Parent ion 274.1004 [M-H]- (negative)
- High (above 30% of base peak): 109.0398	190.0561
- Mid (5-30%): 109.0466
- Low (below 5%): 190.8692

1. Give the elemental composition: C14H14FN3O2
2. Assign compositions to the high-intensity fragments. 109.0466 C7H6F-, 109.0398 C5H5N2O-
3. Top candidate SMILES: Cc1cc(F)cc(C(=O)NCc2nnc(C3CC3)o2)c1
4. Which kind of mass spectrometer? Bruker timsTOF Pro 2
5. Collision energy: 40 eV
6. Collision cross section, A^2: 169.6
